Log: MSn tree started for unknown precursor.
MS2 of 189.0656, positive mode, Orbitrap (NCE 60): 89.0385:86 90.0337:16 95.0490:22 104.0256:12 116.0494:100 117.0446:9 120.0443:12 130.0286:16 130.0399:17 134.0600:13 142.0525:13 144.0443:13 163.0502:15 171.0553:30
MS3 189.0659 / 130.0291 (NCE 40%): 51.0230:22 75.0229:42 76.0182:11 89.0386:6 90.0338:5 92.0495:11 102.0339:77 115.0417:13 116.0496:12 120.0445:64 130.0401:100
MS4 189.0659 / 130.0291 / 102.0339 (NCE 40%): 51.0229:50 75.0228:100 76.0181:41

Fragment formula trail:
C10H9N2O2+, minus C2H5NO gives C8H4NO+, minus CO gives C7H4N+
adduct	[M+H]+
formula	C10H8N2O2
smiles	O=C(O)c1ccccc1-n1cccn1
name	2-(1H-pyrazol-1-yl)benzoic acid
